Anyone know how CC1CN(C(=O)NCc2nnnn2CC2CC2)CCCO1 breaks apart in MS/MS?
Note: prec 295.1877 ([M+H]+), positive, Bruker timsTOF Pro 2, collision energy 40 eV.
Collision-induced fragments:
72.0819 : 16 <C4H10N+>, 77.0396 : 5, 79.0552 : 3 <C6H7+>, 84.0450 : 55 <C4H6NO+>, 86.0603 : 16 <C4H8NO+>, 94.0658 : 3 <C6H8N+>, 96.0820 : 7 <C6H10N+>, 98.0972 : 21 <C6H12N+>, 114.0923 : 31 <C6H12NO+>, 116.1075 : 100 <C6H14NO+>, 142.0874 : 25 <C7H12NO2+>, 171.1131 : 2 <C8H15N2O2+>
